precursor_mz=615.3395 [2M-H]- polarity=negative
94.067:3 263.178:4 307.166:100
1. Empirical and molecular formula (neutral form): C16H24N2O4
2. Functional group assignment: carboxylic acid, amide, methoxy
3. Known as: 2-[(1,5-dimethyl-1H-pyrrol-2-yl)formamido]-2-(3-methoxycyclohexyl)acetic acid
4. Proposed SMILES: O=C(NC(C(=O)O)C1CCCC(OC)C1)c1ccc(C)n1C
5. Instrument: Bruker timsTOF Pro 2
6. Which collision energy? 20/40/60 eV combined
7. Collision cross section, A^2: 255.3
